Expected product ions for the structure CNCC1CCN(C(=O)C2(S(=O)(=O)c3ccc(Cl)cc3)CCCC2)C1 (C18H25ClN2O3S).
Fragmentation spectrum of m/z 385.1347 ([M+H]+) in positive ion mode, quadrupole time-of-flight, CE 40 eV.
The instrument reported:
82.0661 12 C5H8N+
83.0734 40 C5H9N+
95.0497 84 C6H7O+
96.0817 5 C6H10N+
97.0890 5 C6H11N+
115.1238 29 C6H15N2+
125.0844 10 C7H11NO+
141.1031 14 C7H13N2O+
158.9678 60 C6H4ClOS+
166.1238 54 C10H16NO+
167.1312 32 C10H17NO+
176.9783 7 C6H6ClO2S+
179.1313 8
191.1550 6 C12H19N2+
209.1656 100 C12H21N2O+
385.1354 7 C18H26ClN2O3S+
